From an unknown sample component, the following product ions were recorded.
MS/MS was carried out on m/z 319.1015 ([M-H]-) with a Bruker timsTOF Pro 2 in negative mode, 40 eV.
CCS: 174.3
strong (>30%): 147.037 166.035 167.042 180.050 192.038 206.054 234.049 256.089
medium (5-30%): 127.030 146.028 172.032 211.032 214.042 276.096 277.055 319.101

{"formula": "C15H14F2N4O2", "smiles": "NC(=O)C12CC(CN1C(=O)c1ccc3[nH]c(C(F)F)nc3c1)C2"}
